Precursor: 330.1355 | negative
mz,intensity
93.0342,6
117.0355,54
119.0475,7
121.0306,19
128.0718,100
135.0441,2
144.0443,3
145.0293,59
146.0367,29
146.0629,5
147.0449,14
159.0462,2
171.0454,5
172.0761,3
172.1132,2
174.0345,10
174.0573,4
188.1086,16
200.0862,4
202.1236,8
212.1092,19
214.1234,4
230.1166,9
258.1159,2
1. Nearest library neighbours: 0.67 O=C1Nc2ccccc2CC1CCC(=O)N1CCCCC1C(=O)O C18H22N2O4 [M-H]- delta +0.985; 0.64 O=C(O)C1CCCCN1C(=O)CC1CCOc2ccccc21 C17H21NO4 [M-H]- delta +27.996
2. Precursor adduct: [M-H]-
3. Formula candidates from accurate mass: C11H27ClN3O4P (0.0 ppm), C18H21NO5 (+2.4 ppm), C13H22ClN5O3 (+5.0 ppm), C12H26ClNO7 (+9.0 ppm), C11H26NO8P (+9.6 ppm); 43 CHNOPSFCl formulas within 10 ppm
4. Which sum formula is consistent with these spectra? C18H21NO5
5. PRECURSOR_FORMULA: C18H20NO5-
6. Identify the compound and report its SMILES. O=C(O)C1CCCCN1C(=O)C1CC1c1ccc2c(c1)OCCO2
7. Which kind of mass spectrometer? Bruker timsTOF Pro 2
8. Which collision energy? 60 eV
9. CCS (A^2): 190.2
